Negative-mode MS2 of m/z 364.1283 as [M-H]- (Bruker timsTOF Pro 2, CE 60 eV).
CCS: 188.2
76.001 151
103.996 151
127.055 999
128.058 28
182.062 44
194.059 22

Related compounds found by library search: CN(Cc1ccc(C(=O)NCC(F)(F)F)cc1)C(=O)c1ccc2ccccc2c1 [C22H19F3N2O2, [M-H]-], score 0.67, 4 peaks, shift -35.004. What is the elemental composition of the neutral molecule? C18H18F3N3O2. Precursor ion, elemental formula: C18H17F3N3O2-. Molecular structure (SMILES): O=C(NCC(F)(F)F)N1CCN(C(=O)c2cccc3ccccc23)CC1. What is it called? 4-(naphthalene-1-carbonyl)-N-(2,2,2-trifluoroethyl)piperazine-1-carboxamide.
